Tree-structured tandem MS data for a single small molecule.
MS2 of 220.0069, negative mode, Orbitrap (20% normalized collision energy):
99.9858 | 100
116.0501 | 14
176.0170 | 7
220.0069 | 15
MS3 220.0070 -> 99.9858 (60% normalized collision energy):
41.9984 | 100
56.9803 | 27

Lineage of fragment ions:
C10H6NO3S- -(C7H4O2)-> C3H2NOS-
adduct: [M-H]-
formula: C10H7NO3S
smiles: O=C(O)c1cccc(Oc2nccs2)c1
